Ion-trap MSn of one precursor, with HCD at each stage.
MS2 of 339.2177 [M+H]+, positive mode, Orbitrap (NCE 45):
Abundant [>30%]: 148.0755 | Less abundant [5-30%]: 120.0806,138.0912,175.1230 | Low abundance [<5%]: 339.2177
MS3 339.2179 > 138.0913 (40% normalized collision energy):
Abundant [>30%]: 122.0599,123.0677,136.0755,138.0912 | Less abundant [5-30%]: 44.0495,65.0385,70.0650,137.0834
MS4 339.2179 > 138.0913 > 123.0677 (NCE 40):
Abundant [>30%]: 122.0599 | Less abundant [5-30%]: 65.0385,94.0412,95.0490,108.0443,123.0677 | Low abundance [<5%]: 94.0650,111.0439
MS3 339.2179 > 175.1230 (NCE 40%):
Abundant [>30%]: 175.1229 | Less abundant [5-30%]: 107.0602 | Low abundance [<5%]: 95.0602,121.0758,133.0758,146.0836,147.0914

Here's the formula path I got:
C20H27N4O+ -(C9H12N2O)-> C11H15N2+
Formula: C20H26N4O
Smiles: CN(C)c1cccc(C(=O)NCC2CCN(c3ccccn3)CC2)c1
